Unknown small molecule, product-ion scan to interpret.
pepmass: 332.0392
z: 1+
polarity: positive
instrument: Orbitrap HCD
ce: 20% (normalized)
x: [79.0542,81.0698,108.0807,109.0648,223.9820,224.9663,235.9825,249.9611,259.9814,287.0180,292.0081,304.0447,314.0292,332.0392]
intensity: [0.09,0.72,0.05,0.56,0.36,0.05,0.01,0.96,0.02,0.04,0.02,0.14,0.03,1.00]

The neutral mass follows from [M+H]+ as 332.0392 - 1.0073 = 331.0319 Da.
Elemental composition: C15H14BrN3O, -0.3 ppm, RDBE 10.
Fragments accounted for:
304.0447 C14H15BrN3+, loss of carbon monoxide (CO)
249.9611 C9H5BrN3O+, loss of C6H10
223.9820 C8H7BrN3+, loss of C7H8O
109.0648 C7H9O+, loss of C8H6BrN3
108.0807 C7H10N+, loss of C8H5BrN2O
81.0698 C6H9+, loss of C9H6BrN3O
79.0542 C6H7+, loss of C9H8BrN3O
These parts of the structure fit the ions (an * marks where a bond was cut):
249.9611 *C(=O)Nc1ccc2cc(Br)cnc2n1
223.9820 *Nc1ccc2cc(Br)cnc2n1
109.0648 *C(=O)C1(C)CC(=C)C1
81.0698 *C1(C)CC(=C)C1
Answer: C15H14BrN3O, C1C(=C)CC1(C)C(=O)Nc1ccc2cc(Br)cnc2n1
